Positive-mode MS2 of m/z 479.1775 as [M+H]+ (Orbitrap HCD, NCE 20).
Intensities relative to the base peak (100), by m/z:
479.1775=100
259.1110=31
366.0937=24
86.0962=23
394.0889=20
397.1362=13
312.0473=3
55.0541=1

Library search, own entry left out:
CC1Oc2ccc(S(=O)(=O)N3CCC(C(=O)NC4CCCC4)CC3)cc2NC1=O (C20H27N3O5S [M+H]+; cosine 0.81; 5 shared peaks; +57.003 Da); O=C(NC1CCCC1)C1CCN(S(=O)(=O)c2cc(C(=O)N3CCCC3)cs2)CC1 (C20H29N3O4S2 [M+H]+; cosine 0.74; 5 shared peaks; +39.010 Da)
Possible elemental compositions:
C23H29ClFN4O2P (+0.3 ppm), C22H30N4O4S2 (-1.3 ppm), C16H35ClN4O6S2 (+3.3 ppm); 161 CHNOPSFCl formulas within 5 ppm
What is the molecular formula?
C22H30N4O4S2
Main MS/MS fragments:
366.0937 C16H20N3O3S2+, 259.1110 C11H19N2O3S+, 86.0962 C5H12N+
Deduced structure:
Cc1sc(-c2noc(C3CCC3)n2)cc1S(=O)(=O)N1CCC(C(=O)N2CCCCC2)CC1
Name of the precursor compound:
1-{[5-(5-CYCLOBUTYL-1,2,4-OXADIAZOL-3-YL)-2-METHYLTHIOPHEN-3-YL]SULFONYL}-4-(PIPERIDINE-1-CARBONYL)PIPERIDINE
